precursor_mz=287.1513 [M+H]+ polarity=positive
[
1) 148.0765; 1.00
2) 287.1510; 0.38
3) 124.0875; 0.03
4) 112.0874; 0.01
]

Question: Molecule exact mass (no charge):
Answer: 286.1430
Question: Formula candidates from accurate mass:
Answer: C15H18N4O2 (+3.7 ppm), C7H23ClN8S (-5.1 ppm), C15H26OS2 (+5.3 ppm), C14H22O6 (+8.3 ppm), C10H16F2N8 (-9.0 ppm); 23 CHNOPSFCl formulas within 10 ppm
Question: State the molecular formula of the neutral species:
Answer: C15H18N4O2
Question: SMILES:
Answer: Cc1cc(NC(=O)CN2CCOc3ccccc32)n(C)n1
Question: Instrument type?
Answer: Bruker timsTOF Pro 2
Question: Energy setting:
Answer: 20 eV
Question: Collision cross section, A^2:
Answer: 166.4
